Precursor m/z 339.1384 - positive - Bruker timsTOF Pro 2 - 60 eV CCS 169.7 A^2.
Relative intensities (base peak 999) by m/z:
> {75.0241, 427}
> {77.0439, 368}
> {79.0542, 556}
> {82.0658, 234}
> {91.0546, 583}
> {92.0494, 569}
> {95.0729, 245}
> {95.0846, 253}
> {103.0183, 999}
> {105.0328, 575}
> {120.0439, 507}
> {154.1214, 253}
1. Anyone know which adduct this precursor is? [M+H]+
2. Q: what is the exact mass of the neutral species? 338.1300
3. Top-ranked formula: C16H22N2O4S
4. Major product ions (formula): 105.0328 C7H5O+; 103.0183 C7H3O+; 92.0494 C6H6N+; 91.0546 C7H7+; 79.0542 C6H7+
5. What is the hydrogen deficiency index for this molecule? 7
6. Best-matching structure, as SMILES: NC(=O)c1cccc(S(=O)(=O)N2CCC(C3CCOCC3)C2)c1
7. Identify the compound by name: 3-{[3-(oxan-4-yl)pyrrolidin-1-yl]sulfonyl}benzamide
